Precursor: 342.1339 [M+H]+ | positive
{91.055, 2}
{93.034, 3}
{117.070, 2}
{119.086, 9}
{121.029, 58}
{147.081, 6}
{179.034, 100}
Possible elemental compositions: C19H19NO5 (+0.9 ppm), C13H17F2N7S (+9.4 ppm), C14H17F2N5O3 (-9.7 ppm); 61 CHNOPSFCl formulas within 10 ppm
Top-ranked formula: C19H19NO5
Main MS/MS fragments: 179.034 C9H7O4+; 147.081 C10H11O+; 121.029 C7H5O2+; 119.086 C9H11+; 93.034 C6H5O+
Number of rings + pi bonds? 11
Q: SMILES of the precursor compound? Cc1cccc2c1CC(NC(=O)c1ccc(OCC(=O)O)cc1)CO2
Instrument: Bruker timsTOF Pro 2
Collision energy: 40 eV
Collision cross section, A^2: 186.5
